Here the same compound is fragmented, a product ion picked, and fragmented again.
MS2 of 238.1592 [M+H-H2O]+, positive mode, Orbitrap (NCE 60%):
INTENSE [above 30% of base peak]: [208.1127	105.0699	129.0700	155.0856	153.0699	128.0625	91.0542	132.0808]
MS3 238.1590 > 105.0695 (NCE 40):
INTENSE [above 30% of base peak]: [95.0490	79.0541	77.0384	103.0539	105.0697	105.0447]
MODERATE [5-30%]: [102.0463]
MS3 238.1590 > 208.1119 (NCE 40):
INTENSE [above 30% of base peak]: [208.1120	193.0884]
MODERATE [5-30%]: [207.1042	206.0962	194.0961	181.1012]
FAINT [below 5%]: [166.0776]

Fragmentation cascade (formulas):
C17H20N+ -(C9H11N)-> C8H9+
C17H20N+ -(C2H6)-> C15H14N+
- Best-fit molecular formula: C17H21NO
- Top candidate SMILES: Cc1cccc(C#CC2(O)CCCC3NCCC32)c1
- What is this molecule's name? UNII-3I7Q54OZV9
